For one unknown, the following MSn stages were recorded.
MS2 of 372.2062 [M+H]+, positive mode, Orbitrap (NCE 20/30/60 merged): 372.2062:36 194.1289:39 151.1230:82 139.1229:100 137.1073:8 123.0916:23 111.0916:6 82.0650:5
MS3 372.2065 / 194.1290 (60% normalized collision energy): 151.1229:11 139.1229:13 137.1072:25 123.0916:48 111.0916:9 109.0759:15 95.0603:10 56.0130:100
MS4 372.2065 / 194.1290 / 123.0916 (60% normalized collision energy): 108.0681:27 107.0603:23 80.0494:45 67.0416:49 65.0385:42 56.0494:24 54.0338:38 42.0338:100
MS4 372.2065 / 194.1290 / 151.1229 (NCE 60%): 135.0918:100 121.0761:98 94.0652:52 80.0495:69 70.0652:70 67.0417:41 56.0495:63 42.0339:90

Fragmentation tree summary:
C16H30N5O3S+, minus C6H14N2O2S gives C10H16N3O+, minus C3H5NO gives C7H11N2+
C16H30N5O3S+, minus C6H14N2O2S gives C10H16N3O+, minus CHNO gives C9H15N2+
Which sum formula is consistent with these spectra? C16H29N5O3S. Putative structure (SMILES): CCc1nn(C)c(CC)c1CNC(=O)N1CCC(CS(N)(=O)=O)CC1.
